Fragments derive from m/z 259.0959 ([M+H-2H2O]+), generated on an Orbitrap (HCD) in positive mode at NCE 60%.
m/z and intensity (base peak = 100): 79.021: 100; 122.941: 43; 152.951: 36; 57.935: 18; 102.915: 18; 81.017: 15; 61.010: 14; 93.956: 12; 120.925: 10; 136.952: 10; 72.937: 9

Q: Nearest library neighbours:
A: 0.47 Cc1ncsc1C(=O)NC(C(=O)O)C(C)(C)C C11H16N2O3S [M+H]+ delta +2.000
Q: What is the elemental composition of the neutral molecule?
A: C15H18O6
Q: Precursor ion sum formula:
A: C15H15O4+
